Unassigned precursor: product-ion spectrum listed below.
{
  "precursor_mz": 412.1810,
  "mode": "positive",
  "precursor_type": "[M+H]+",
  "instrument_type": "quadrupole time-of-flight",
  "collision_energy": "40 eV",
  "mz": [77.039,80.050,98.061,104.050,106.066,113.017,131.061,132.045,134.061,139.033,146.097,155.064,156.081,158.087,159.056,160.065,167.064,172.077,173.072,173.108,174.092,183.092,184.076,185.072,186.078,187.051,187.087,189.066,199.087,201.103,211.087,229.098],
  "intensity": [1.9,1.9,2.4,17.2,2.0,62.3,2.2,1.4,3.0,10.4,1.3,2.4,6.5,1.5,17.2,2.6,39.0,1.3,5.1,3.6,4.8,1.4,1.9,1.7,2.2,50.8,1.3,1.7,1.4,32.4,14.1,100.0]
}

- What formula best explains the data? C21H25N5O2S
- Deduced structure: C1CC(NC(=O)c2nn(-c3ccccc3)cc2OCCC)CCN1c1nccs1
- Putative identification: 1-phenyl-4-propoxy-N-[1-(1,3-thiazol-2-yl)piperidin-4-yl]-1H-pyrazole-3-carboxamide
